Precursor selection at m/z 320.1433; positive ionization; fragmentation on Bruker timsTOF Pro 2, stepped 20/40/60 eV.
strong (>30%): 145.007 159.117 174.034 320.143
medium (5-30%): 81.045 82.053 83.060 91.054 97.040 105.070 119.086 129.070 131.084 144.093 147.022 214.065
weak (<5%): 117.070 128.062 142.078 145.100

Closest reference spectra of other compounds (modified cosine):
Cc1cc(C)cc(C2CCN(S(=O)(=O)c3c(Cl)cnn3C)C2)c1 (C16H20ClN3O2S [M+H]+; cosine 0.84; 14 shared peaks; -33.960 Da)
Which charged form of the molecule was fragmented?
[M+H]+
Assigned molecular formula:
C16H21N3O2S
Elucidated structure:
c1(C)ccc(C2CCN(S(=O)(=O)c3ccnn3C)C2)c(C)c1
